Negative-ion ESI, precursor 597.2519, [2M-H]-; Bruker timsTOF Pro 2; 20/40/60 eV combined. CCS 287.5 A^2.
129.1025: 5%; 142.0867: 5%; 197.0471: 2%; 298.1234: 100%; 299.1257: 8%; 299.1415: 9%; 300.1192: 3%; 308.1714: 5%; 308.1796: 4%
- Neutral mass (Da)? 299.1304
- Which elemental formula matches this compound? C13H21N3O3S
- Give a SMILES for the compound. Cc1cc(NC(=O)C(N)C(C)(C)C)cc(S(N)(=O)=O)c1
